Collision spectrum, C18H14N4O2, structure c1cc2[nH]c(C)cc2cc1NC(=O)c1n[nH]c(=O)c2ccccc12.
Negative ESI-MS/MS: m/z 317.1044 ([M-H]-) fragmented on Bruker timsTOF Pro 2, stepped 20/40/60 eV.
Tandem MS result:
(102.035 5%) (117.046 3%)(C7H5N2-) (145.041 88%)(C8H5N2O-) (171.056 30%)(C10H7N2O-) (317.105 100%)(C18H13N4O2-)
